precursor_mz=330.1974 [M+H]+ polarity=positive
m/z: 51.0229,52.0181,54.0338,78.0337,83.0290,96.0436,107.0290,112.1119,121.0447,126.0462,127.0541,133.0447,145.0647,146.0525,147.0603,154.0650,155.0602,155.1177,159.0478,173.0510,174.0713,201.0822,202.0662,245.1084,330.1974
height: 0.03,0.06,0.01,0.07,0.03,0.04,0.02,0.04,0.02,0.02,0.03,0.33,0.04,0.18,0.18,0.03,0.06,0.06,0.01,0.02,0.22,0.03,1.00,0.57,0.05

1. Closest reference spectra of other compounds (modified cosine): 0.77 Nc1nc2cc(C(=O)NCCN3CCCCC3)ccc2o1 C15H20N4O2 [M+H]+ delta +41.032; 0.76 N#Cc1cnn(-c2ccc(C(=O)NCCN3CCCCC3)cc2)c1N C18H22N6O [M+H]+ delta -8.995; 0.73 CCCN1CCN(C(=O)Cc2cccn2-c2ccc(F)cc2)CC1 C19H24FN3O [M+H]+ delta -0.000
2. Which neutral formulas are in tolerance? C9H22F3N9O (+0.6 ppm), C19H24FN3O (-0.7 ppm), C21H28ClN (-2.7 ppm), C22H23N3 (+2.8 ppm); 11 CHNOPSFCl formulas within 5 ppm
3. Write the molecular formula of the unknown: C19H24FN3O
4. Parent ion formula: C19H25FN3O+
5. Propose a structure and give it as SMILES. Cn1cc(-c2ccc(F)cc2)cc1C(=O)NCCN1CCCCC1
6. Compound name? 4-(4-FLUOROPHENYL)-1-METHYL-N-[2-(PIPERIDIN-1-YL)ETHYL]-1H-PYRROLE-2-CARBOXAMIDE
7. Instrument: Orbitrap ID-X, MSn scans merged into one pseudo-MS2
8. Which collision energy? stepped or merged NCE 20/30/40/60
